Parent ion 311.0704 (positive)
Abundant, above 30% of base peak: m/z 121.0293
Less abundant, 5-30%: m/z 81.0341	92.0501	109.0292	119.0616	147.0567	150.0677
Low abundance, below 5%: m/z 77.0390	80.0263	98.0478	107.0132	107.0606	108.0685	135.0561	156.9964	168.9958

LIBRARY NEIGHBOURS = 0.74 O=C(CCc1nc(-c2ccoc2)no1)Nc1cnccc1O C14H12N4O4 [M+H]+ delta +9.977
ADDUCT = [M+H]+
CANDIDATE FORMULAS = C13H14N2O5S (+2.5 ppm), C12H19ClO5S (-3.4 ppm), C15H11N4O2P (+3.7 ppm); 77 CHNOPSFCl formulas within 10 ppm
FORMULA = C13H14N2O5S
FRAGMENTS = 121.0293 C7H5O2+; 109.0292 C6H5O2+; 81.0341 C5H5O+
SMILES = Cc1nc(CS(=O)(=O)c2ccc3c(c2)OCCCO3)no1
INSTRUMENT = Bruker timsTOF Pro 2
COLLISION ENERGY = 60 eV
CCS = 171.8
